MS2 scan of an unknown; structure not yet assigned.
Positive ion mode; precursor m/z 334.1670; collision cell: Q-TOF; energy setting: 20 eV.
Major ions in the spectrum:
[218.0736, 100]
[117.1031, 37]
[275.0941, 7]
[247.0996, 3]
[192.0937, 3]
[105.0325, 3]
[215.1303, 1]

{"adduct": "[M+H]+", "neutral_mass": "333.1601", "precursor_ion": "C16H21FN5O2+", "fragments": "275.0941 C13H12FN4O2+, 247.0996 C12H12FN4O+, 218.0736 C11H9FN3O+, 117.1031 C5H13N2O+", "formula": "C16H20FN5O2", "rdbe": "9", "groups": "amide; urea; benzene ring; pyrazole; aryl fluoride", "smiles": "CCCNC(=O)CNC(=O)Nc1cc(C)n(-c2cccc(F)c2)n1"}
